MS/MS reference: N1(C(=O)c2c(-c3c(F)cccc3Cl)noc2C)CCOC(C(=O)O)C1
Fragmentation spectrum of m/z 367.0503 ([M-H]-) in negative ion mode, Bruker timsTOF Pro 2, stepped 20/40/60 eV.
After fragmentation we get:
[367.050] 100 (C16H13ClFN2O5-); [259.028] 45 (C13H8ClN2O2-); [303.055] 20 (C15H12ClN2O3-)
[233.012] 12 (C11H6ClN2O2-); [191.002] 7; [191.986] 5
[217.017] 5 (C11H6ClN2O-); [223.052] 5 (C13H7N2O2-)
